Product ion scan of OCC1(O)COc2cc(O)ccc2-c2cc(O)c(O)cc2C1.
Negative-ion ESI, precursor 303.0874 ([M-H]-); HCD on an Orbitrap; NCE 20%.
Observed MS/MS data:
-----
231.0659 | 12
243.0658 | 2
303.0866 | 100
-----
